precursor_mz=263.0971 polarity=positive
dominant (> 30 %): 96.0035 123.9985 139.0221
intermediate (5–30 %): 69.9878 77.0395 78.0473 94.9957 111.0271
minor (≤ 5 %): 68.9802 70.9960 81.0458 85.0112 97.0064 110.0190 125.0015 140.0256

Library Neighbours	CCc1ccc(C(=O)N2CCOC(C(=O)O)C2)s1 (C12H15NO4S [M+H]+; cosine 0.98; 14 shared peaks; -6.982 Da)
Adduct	[M+H]+
Neutral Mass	262.0888
Formula	C12H14N4OS
Fragments	139.0221 C7H7OS+; 96.0035 C5H4S+; 94.9957 C5H3S+
Smiles	CCc1ccc(C(=O)NCc2nccc(N)n2)s1
Name	N-[(4-aminopyrimidin-2-yl)methyl]-5-ethylthiophene-2-carboxamide
Instrument	Bruker timsTOF Pro 2
Collision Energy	60 eV
